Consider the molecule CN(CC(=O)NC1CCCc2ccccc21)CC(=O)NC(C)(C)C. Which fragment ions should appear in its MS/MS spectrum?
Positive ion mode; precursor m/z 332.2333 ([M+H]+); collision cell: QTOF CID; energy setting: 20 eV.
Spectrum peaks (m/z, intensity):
tall [>30%] | 202.1557; 157.1344; 131.0860
medium [5-30%] | 101.0720; 332.2342; 231.1496; 146.0931
CCS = 258.4
